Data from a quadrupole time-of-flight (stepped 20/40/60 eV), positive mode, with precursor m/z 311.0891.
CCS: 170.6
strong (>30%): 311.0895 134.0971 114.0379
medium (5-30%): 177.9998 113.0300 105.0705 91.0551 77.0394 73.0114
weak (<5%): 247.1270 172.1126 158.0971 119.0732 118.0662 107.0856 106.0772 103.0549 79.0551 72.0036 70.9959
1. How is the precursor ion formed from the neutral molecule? [M+H]+
2. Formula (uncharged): C14H18N2O2S2
3. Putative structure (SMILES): Cc1cc(C)cc(N(C)S(=O)(=O)c2sc(C)nc2C)c1
